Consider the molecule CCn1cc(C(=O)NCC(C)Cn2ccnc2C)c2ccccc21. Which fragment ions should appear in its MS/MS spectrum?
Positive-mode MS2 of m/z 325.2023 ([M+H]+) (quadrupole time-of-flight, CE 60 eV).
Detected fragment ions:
mz,intensity,formula
172.076,999,C11H10NO+
157.053,65,
144.081,60,C10H10N+
144.045,537,C9H6NO+
143.074,28,C10H9N+
129.058,59,C9H7N+
116.050,204,C8H6N+
89.039,33,
